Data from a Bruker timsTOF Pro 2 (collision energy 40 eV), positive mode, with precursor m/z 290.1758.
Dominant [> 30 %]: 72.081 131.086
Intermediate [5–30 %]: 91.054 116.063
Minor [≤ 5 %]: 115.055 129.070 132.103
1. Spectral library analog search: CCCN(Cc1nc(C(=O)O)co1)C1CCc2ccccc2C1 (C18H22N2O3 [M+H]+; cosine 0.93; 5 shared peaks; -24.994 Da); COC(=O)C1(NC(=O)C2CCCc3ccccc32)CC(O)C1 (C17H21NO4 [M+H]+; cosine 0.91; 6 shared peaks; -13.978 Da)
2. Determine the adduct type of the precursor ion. [M+H]+
3. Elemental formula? C17H23NO3
4. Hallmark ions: 91.054 = benzyl/tropylium; 72.081 = valine immonium
5. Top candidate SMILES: COC(=O)C(NC(=O)Cc1ccc2c(c1)CCC2)C(C)C
